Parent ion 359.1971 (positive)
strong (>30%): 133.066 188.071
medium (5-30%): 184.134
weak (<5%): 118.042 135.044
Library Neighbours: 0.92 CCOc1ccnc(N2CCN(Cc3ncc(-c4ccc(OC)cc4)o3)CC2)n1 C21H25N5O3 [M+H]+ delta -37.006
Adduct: [M+H]+
Candidate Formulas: C20H26N2O4 (+1.6 ppm), C12H30N4O6S (+3.4 ppm), C11H31N6O3PS (-4.9 ppm), C15H32FO6P (-6.2 ppm), C19H29F2O2P (+7.0 ppm); 55 CHNOPSFCl formulas within 10 ppm
Formula: C20H26N2O4
Smiles: COc1ccc(-c2cnc(CN3CCOCC4(CCOCC4)C3)o2)cc1
Instrument: Bruker timsTOF Pro 2
Collision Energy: 40 eV
Ccs: 192.0
